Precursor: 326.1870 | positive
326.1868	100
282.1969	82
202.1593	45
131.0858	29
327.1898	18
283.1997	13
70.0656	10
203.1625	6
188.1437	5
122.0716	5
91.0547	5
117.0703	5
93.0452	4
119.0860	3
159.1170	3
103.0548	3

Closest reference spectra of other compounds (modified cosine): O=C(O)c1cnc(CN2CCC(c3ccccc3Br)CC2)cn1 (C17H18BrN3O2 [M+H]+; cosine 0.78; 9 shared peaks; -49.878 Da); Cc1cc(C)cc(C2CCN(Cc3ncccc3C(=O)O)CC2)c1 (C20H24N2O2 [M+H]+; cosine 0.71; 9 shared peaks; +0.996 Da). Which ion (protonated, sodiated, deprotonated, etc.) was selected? [M+H]+. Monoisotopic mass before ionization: 325.1790. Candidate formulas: C19H23N3O2 (+2.1 ppm), C14H21F2N7 (-9.0 ppm), C17H22F3N3 (+9.7 ppm); 27 CHNOPSFCl formulas within 10 ppm. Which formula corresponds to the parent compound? C19H23N3O2. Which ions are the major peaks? 282.1969 C18H24N3+; 202.1593 C14H20N+; 188.1437 C13H18N+; 131.0858 C10H11+; 70.0656 C4H8N+. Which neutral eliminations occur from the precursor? CO2 (carbon dioxide) to 282.1969. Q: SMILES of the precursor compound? C(C)c1ccc(C2CCN(Cc3cnc(C(=O)O)cn3)CC2)cc1. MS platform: Bruker timsTOF Pro 2. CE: 20/40/60 eV combined. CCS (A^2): 190.8.
